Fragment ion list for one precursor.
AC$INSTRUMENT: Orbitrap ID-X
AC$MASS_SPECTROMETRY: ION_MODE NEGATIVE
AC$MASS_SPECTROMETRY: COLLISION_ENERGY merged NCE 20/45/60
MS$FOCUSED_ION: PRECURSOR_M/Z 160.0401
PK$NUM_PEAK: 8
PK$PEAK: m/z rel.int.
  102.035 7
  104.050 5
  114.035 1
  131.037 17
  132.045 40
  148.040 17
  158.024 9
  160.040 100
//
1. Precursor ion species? [M-H]-
2. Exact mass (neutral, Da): 161.0477
3. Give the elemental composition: C9H7NO2
4. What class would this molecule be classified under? Hydroxyindoles
5. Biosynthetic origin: Alkaloids > Tryptophan alkaloids
6. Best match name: 4-hydroxy-1H-indole-3-carbaldehyde
7. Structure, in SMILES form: O=Cc1c[nH]c2cccc(O)c12
